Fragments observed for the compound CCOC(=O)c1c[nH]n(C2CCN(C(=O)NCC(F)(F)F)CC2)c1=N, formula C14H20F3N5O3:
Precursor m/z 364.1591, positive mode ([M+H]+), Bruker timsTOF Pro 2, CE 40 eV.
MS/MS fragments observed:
# intense, above 30% of base peak
84.081,110.035,136.015,209.090,219.088
# moderate, 5-30%
82.066,110.061,122.036,128.046,155.043,156.077,237.099
# faint, below 5%
168.078,176.082,265.130,318.118
